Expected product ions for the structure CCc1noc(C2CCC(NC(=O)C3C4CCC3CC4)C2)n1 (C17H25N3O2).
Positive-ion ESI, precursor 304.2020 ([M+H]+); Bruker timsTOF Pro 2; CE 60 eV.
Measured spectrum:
67.054:767[C5H7+] 79.054:245[C6H7+] 81.070:548[C6H9+] 93.070:140[C7H9+] 95.086:999[C7H11+] 97.101:135[C7H13+] 123.081:150[C8H11O+] 140.107:520[C8H14NO+]
